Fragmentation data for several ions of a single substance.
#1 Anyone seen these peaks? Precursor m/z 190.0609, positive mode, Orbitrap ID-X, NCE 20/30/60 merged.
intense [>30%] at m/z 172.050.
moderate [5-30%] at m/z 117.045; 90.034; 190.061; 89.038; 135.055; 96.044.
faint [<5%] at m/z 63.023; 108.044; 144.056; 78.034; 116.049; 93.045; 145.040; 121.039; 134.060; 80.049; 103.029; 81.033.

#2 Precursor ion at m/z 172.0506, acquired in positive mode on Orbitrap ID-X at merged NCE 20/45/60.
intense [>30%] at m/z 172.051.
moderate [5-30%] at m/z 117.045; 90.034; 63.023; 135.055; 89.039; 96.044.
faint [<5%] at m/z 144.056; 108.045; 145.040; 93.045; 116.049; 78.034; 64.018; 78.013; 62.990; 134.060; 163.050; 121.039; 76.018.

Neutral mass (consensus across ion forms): 189.0536 from 190.0609 as [M+H]+; 189.0539 from 172.0506 as [M+H-H2O]+
formula: C9H7N3O2
fragments: from the [M+H-H2O]+ precursor, 144.056 C8H6N3+, 108.045 C6H6NO+, 96.044 C5H6NO+, 90.034 C6H4N+, 63.023 C5H3+
smiles: O=C(O)c1cccnc1-n1cccn1
name: 2-(1H-pyrazol-1-yl)pyridine-3-carboxylic acid
